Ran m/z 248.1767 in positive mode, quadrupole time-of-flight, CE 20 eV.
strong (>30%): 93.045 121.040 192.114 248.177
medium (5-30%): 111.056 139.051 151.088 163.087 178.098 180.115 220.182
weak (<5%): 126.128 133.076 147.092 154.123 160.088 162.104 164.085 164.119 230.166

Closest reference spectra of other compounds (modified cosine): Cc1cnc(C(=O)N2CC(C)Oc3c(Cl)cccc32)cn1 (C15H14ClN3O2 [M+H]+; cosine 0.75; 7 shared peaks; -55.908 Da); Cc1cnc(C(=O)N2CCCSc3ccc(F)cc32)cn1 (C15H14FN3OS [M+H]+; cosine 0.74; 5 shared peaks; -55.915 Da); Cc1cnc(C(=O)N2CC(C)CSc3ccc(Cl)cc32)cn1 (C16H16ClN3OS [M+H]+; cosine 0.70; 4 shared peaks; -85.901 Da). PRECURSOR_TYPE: [M+H]+. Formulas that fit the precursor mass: C11H22FN3O2 (-0.7 ppm), C12H26NO2P (-2.8 ppm), C13H26ClNO (-3.5 ppm), C14H21N3O (+3.9 ppm), C11H25N3OS (-9.7 ppm). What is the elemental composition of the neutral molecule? C14H21N3O. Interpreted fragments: 220.182 C13H22N3+; 192.114 C10H14N3O+; 178.098 C9H12N3O+; 121.040 C6H5N2O+; 93.045 C5H5N2+. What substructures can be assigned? amide. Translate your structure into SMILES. Cc1cnc(C(=O)N(CCC(C)C)C2CC2)cn1. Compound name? N-cyclopropyl-5-methyl-N-(3-methylbutyl)pyrazine-2-carboxamide.
